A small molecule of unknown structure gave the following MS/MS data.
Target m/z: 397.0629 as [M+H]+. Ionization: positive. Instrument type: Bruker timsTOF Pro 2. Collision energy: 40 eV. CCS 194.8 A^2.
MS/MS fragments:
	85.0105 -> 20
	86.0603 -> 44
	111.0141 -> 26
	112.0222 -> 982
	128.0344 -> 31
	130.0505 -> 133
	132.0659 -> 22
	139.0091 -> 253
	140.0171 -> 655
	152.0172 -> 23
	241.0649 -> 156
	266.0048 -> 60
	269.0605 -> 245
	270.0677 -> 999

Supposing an [M+H]+ ion, M works out to 397.0629 - 1.0073 = 396.0556 Da.
formula_candidates=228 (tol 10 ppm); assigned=C17H17ClN2O5S; error=+2.4 ppm; rdbe=10
MS2 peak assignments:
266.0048 C12H9ClNO2S+, loss of C5H9NO3
241.0649 C10H13N2O3S+, loss of C7H5ClO2
140.0171 C6H6NOS+, loss of C11H12ClNO4
130.0505 C5H8NO3+, loss of C12H10ClNO2S
112.0222 C5H6NS+, loss of C12H12ClNO5
Substructures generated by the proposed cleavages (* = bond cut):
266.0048 *C(=O)c1sc(COc2ccc(Cl)cc2)nc1C
241.0649 *OCc1nc(C)c(C(=O)N2CCOC(*)C2)s1
140.0171 *Cc1nc(C)c(C(*)=O)s1
130.0505 *N1CCOC(C(=O)O)C1
Record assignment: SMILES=Cc1nc(COc2ccc(Cl)cc2)sc1C(=O)N1CCOC(C(=O)O)C1; formula=C17H17ClN2O5S
